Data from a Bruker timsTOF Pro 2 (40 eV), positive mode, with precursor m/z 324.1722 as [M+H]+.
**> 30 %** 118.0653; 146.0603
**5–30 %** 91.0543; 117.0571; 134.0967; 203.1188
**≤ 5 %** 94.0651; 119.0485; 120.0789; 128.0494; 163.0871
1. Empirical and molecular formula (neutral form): C19H21N3O2
2. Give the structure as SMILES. CC(C)(NC(=O)C1CC1c1cccnc1)C(=O)Nc1ccccc1
